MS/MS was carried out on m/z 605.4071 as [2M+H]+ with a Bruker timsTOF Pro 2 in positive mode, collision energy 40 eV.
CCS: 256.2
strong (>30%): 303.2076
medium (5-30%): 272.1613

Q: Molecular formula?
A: C18H26N2O2
Q: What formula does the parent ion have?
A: C36H53N4O4+
